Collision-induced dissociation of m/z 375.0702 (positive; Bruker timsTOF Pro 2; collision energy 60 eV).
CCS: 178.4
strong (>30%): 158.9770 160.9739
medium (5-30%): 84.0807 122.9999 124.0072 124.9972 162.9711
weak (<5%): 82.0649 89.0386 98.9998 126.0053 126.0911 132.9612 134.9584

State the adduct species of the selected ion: [M+H]+. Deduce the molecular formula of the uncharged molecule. C16H20Cl2N2O2S. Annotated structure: CC(=O)N1CCC(NC(=O)CSCc2ccc(Cl)cc2Cl)CC1.
